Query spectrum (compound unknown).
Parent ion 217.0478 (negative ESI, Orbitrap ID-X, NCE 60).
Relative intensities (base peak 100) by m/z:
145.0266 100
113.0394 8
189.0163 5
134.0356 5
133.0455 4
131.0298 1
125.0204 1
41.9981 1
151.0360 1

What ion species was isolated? [M-H]-. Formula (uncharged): C10H9F3O2. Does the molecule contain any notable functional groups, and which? carboxylic acid, benzene ring, trifluoromethyl. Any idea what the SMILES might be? C(F)(F)(F)c1ccc(CCC(=O)O)cc1.
